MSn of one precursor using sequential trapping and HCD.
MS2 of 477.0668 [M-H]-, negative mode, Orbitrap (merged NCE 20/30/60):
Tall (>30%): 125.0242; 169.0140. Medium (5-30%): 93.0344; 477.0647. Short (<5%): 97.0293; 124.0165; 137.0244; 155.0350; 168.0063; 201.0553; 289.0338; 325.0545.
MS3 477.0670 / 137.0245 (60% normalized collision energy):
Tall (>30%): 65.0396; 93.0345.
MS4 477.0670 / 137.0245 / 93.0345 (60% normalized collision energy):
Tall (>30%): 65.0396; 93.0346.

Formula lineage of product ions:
C21H17O13-, minus C14H12O10 gives C7H5O3-, minus CO2 gives C6H5O-
Q: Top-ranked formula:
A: C21H18O13
Q: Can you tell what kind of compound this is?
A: Benzenoids > Benzene and substituted derivatives > Benzoic acids and derivatives
Q: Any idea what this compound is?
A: 3,4-Di-o-galloylshikimicacid
Q: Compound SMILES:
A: O=C(O)C1=CC(O)C(OC(=O)c2cc(O)c(O)c(O)c2)C(OC(=O)c2cc(O)c(O)c(O)c2)C1
